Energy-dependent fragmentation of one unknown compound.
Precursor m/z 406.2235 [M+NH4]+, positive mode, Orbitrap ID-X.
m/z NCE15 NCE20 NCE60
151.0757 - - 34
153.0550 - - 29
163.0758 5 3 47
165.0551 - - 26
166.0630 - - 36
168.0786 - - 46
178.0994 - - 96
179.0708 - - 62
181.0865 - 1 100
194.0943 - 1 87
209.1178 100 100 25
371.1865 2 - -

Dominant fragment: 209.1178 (C12H17O3+) at low energy, 181.0865 (C10H13O3+) at high energy.
Formula: C22H28O6
Smiles: O(C)c1cc(C=CCO)ccc1OC(C)Cc1cc(OC)c(OC)c(OC)c1
